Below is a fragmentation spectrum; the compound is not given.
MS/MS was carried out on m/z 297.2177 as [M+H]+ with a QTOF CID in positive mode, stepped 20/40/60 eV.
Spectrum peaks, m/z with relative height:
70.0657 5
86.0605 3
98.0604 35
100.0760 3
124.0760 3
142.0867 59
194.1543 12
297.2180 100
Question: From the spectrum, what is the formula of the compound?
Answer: C16H28N2O3
Question: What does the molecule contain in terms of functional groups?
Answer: lactam; alcohol; tertiary amine
Question: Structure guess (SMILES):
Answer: C1CN(CC(O)CN2CCCC2=O)CC2(CCCC2)CO1
